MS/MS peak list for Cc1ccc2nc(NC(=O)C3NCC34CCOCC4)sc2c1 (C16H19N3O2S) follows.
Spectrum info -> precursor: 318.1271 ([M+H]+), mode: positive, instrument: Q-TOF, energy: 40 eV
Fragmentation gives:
177.049, 100;
165.049, 63;
191.028, 25;
175.033, 16;
150.038, 13;
126.091, 7;
203.028, 7;
179.044, 6;
192.059, 5;
97.065, 4;
125.060, 4;
82.065, 3;
167.045, 3;
79.054, 3;
164.017, 2;
205.044, 2
